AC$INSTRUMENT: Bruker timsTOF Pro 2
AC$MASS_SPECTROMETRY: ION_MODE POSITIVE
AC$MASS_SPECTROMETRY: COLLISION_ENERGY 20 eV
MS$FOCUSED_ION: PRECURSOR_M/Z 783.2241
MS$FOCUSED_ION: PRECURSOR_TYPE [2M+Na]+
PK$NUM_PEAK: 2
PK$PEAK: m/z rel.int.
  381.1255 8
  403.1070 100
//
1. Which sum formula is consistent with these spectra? C21H17FN2O4
